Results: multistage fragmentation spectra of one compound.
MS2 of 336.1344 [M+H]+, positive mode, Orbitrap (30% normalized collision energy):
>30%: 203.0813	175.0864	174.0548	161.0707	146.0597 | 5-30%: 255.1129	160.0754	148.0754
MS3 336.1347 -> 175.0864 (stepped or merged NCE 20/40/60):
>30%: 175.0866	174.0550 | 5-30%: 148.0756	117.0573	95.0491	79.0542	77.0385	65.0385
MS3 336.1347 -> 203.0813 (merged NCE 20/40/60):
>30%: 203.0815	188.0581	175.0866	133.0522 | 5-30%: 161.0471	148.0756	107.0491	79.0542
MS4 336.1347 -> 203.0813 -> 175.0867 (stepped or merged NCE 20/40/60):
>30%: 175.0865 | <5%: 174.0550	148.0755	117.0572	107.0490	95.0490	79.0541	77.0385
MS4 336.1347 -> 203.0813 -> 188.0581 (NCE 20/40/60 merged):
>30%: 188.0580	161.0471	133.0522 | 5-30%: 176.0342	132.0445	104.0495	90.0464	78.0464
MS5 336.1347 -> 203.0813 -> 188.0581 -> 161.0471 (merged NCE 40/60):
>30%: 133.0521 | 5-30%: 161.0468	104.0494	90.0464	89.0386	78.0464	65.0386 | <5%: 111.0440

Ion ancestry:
C19H18N3O3+ -(C9H7NO2)-> C10H11N2O+
C19H18N3O3+ -(C8H7NO)-> C11H11N2O2+ -(CO)-> C10H11N2O+
C19H18N3O3+ -(C8H7NO)-> C11H11N2O2+ -(CH3)-> C10H8N2O2+ -(CHN)-> C9H7NO2+
1. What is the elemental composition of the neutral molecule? C19H17N3O3
2. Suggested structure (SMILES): c1ccc(OC)c(-c2cc(CNc3nc4cc(C)ccc4o3)on2)c1
